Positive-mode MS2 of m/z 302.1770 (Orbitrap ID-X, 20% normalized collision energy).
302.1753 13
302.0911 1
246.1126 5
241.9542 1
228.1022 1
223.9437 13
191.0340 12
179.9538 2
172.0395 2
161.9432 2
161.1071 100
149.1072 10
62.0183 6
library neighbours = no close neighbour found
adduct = [M+H]+
candidate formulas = C12H25F2NO5 (-1.2 ppm), C16H20FN5 (-1.8 ppm), C15H24FNO4 (+2.6 ppm); 7 CHNOPSFCl formulas within 5 ppm
formula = C16H20FN5
smiles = CCc1ncnc(NCc2cccnc2N2CCCC2)c1F
